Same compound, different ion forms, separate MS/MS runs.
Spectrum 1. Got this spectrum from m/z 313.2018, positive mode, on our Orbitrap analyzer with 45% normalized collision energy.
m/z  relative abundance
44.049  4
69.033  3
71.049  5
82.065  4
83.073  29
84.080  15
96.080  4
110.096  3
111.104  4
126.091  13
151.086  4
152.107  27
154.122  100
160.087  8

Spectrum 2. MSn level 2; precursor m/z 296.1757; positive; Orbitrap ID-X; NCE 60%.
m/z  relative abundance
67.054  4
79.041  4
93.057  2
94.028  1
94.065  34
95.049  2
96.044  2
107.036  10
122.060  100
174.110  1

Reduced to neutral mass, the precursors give 295.1680 from 313.2018 as [M+NH4]+; 295.1684 from 296.1757 as [M+H]+.
1. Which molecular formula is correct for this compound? C18H21N3O
2. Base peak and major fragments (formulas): from the [M+H]+ precursor, 122.060 C7H8NO+, 107.036 C6H5NO+, 94.065 C6H8N+, 79.041 C5H5N+, 67.054 C5H7+
3. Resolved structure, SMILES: c12ccccc1N(C(=O)c1cc[nH]c1CC)CCN2C1CC1
